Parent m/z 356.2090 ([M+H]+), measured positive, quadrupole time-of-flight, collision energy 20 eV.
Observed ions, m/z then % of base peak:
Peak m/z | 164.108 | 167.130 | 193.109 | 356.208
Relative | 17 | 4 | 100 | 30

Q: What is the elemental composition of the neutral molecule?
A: C19H25N5O2
Q: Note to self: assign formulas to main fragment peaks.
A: 193.109 C9H13N4O+; 167.130 C8H15N4+; 164.108 C10H14NO+
Q: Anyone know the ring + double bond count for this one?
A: 10
Q: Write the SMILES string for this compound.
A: Cc1cc(CNC(=O)N2CCc3ccccc3C2CO)nc(N(C)C)n1
